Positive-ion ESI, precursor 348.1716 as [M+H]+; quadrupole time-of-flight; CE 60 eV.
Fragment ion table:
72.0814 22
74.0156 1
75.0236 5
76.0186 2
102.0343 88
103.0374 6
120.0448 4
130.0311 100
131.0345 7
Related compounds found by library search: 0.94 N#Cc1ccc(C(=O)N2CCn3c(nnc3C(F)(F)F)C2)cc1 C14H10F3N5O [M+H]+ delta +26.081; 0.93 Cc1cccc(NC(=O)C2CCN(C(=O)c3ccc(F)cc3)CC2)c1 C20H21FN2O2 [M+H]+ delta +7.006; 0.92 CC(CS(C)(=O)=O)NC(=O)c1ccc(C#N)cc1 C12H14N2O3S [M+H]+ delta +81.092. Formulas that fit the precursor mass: C21H21N3O2 (+2.7 ppm), C15H23F2N3O4 (-3.9 ppm), C11H27FN3O6P (+6.3 ppm), C16H21F4N3O (+6.5 ppm), C26H21N (-8.9 ppm); 51 CHNOPSFCl formulas within 10 ppm. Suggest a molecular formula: C21H21N3O2. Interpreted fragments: 130.0311 C8H4NO+, 120.0448 C7H6NO+, 102.0343 C7H4N+, 75.0236 C6H3+, 72.0814 C4H10N+. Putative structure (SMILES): N#Cc1cccc(C(=O)NC(Cc2ccccc2)C(=O)N2CCCC2)c1. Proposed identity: 3-cyano-N-[1-oxo-3-phenyl-1-(pyrrolidin-1-yl)propan-2-yl]benzamide.
